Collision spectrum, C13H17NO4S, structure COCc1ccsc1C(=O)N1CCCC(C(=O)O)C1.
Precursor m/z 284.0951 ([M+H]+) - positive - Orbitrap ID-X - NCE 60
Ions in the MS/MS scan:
peak	mass/charge	Abundance
1	53.038	70
2	84.080	26
3	97.010	148
4	125.005	999
